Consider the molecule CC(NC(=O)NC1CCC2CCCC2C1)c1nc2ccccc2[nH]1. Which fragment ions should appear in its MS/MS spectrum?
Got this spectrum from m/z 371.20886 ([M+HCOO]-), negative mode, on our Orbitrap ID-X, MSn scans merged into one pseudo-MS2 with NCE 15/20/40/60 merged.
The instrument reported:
325.20295 (51, C19H25N4O-), 160.08776 (100, C9H10N3-), 144.06935 (4, C9H8N2-), 143.06152 (17, C9H7N2-), 117.04587 (41, C7H5N2-), 41.01437 (4, CHN2-)
